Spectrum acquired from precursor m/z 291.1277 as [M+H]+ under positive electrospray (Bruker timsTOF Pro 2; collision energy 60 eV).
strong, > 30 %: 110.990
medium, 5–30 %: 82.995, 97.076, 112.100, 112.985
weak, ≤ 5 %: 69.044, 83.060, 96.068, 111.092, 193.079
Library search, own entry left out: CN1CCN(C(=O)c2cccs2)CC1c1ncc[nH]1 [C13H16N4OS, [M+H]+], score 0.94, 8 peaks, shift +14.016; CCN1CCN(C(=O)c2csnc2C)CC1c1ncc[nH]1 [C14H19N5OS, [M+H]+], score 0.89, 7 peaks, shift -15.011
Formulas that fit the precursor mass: C6H20ClFN8S (0.0 ppm), C14H18N4OS (+1.0 ppm), C12H23N2O2PS (-4.7 ppm), C8H20F2N4O3S (-6.9 ppm), C6H17ClF2N8O (+7.7 ppm); 28 CHNOPSFCl formulas within 10 ppm
State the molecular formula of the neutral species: C14H18N4OS
Which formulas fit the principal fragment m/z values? 112.100 C6H12N2+, 111.092 C6H11N2+, 110.990 C5H3OS+, 97.076 C5H9N2+, 83.060 C4H7N2+, 82.995 C4H3S+, 69.044 C3H5N2+
Which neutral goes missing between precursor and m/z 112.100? C8H7N2OS
Compound: 1-ethyl-2-(1H-imidazol-2-yl)-4-(thiophene-2-carbonyl)piperazine
Identify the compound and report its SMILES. CCN1CCN(C(=O)c2cccs2)CC1c1ncc[nH]1
